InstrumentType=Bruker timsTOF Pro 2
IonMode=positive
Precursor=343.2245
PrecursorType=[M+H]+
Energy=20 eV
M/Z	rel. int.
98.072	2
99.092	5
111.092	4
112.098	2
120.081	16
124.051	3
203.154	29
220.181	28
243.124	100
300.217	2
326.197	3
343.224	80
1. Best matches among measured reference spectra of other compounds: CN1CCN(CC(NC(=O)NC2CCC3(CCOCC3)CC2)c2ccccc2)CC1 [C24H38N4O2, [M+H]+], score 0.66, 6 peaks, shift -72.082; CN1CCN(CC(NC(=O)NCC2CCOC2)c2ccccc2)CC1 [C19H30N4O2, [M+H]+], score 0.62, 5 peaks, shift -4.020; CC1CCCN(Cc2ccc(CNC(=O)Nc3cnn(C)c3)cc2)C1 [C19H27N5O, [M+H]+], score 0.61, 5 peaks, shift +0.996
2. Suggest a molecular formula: C18H26N6O
3. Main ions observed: 243.124 C13H15N4O+, 220.181 C13H22N3+, 203.154 C13H19N2+
4. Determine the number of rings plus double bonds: 9
5. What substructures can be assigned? tertiary amine, urea, benzene ring, piperazine, pyrazole
6. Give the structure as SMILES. CN1CCN(Cc2ccc(CNC(=O)Nc3ccn(C)n3)cc2)CC1
